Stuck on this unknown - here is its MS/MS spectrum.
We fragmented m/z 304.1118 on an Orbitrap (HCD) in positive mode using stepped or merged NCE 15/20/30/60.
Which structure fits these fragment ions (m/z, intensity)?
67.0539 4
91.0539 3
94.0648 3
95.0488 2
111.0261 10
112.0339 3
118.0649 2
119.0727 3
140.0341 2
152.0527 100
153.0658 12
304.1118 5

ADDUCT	[M+H]+
FORMULA	C15H17N3O2S
SMILES	CN(Cc1nc2c(s1)CCCC2)C(=O)c1ccc[nH]c1=O
